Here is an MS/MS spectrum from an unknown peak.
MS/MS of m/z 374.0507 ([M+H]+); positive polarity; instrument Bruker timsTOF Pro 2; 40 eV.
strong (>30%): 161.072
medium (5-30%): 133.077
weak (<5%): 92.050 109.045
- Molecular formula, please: C17H16BrN3O2
- Resolved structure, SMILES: Cc1ccc(NC(=O)Cn2c(=O)n(C)c3ccccc32)c(Br)c1
